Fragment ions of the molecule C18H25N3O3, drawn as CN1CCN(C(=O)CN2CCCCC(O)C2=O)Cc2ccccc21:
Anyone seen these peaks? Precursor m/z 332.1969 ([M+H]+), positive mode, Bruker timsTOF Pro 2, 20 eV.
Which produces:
114.092 : 4 C6H12NO+
142.087 : 17 C7H12NO2+
163.124 : 20 C10H15N2+
170.082 : 100 C8H12NO3+
332.197 : 19 C18H26N3O3+
CCS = 172.9
